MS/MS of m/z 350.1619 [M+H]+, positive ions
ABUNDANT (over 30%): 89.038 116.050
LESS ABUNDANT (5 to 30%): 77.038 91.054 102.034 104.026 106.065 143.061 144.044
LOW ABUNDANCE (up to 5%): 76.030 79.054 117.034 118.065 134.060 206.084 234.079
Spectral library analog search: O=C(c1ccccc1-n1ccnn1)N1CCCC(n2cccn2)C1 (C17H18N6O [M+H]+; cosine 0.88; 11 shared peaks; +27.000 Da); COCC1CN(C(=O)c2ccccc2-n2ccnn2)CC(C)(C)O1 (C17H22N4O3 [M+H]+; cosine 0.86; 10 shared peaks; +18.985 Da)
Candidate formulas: C13H24ClF4N3O (+0.6 ppm), C15H28Cl2F3N (-1.3 ppm), C19H19N5O2 (+2.1 ppm), C14H20ClN9 (+4.6 ppm), C12H26ClF2N3O4 (-9.6 ppm); 55 CHNOPSFCl formulas within 10 ppm
Deduce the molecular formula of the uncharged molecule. C19H19N5O2
Any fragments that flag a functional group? 77.038 = phenyl
Groups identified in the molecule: amide, benzene ring
Structure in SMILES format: CCNC(=O)c1ccc(NC(=O)c2ccccc2-n2ccnn2)c(C)c1
Identity: N-ethyl-3-methyl-4-[2-(1H-1,2,3-triazol-1-yl)benzamido]benzamide
Instrument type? Bruker timsTOF Pro 2
CE: 60 eV
CCS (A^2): 177.8
